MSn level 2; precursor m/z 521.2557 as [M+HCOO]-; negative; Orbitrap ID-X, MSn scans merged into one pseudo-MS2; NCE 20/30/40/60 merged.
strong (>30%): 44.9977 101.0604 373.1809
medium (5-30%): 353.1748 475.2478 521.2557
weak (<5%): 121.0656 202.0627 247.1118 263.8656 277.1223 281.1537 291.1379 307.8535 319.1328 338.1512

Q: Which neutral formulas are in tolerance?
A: C27H37FO6 (+0.2 ppm), C22H40F4O4S (-1.8 ppm), C20H34F6N4O2 (-2.3 ppm), C14H37ClN10O6 (-2.3 ppm), C24H29FN10 (+3.0 ppm); 80 CHNOPSFCl formulas within 5 ppm
Q: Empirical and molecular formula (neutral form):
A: C27H37FO6
Q: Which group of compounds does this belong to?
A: Lipids and lipid-like molecules > Steroids and steroid derivatives > Hydroxysteroids
Q: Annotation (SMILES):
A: CCCCC(=O)OC1(C(=O)CO)C(C)CC2C3CCC4=CC(=O)C=CC4(C)C3(F)C(O)CC21C
Q: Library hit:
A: Betamethasone valerate
